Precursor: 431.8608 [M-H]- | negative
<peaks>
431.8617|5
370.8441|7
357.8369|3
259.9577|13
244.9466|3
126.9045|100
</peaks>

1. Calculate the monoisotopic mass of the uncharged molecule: 432.8672
2. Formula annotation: C9H9I2NO3
3. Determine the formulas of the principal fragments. 370.8441 C8H5I2O-, 259.9577 C8H7INO-, 126.9045 I-
4. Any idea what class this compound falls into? Organic acids and derivatives > Carboxylic acids and derivatives
5. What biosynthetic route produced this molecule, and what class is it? Amino acids and Peptides / Small peptides / Aminoacids
6. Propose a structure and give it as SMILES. Oc1c(I)cc(CC(N)C(=O)O)cc1I
7. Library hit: 3,5-Diiodo-L-tyrosine
8. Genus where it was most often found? Homo
9. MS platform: Orbitrap ID-X
10. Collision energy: NCE 30
